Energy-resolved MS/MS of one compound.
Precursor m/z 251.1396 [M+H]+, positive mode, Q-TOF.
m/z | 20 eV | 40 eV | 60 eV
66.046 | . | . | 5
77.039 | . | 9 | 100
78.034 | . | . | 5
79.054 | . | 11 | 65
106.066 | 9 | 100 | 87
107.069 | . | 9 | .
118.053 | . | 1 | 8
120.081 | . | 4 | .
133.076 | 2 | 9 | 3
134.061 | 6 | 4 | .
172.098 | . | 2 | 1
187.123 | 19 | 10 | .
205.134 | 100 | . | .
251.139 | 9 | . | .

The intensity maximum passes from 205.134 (C12H17N2O+) at low energy to 77.039 (C6H5+) at high energy.
{"fragments": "205.134 C12H17N2O+; 187.123 C12H15N2+; 106.066 C7H8N+; 77.039 C6H5+", "formula": "C13H18N2O3", "smiles": "CCc1ccnc(C(=O)NC(C(=O)O)C(C)C)c1", "name": "(2R)-2-[(4-ethylpyridin-2-yl)formamido]-3-methylbutanoic acid"}
